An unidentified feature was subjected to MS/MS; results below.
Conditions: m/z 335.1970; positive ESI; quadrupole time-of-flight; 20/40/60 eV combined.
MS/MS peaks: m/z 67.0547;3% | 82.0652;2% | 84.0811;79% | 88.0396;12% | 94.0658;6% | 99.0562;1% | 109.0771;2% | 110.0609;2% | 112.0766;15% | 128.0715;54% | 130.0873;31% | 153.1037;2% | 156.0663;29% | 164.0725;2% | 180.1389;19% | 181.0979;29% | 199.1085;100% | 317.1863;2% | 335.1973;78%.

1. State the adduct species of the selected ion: [M+H]+
2. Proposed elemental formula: C18H26N2O4
3. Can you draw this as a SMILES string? N1(C(=O)NCCOc2ccccc2C(C)C)CCCC(C(=O)O)C1
